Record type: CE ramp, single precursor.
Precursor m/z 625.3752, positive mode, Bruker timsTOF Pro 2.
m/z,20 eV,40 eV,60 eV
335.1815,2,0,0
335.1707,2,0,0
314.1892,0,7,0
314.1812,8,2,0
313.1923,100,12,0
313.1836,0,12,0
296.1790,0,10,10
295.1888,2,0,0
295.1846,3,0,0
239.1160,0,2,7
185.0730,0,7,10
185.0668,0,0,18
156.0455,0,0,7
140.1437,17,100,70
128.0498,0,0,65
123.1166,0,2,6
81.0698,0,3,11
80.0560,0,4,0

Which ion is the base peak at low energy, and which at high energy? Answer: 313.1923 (C19H25N2O2+) and 140.1437 (C9H18N+), respectively.
Selected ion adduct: [2M+H]+. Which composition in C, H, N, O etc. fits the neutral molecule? C19H24N2O2. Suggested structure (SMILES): CC(C)CC1(CO)CCCN1C(=O)c1nccc2ccccc12.
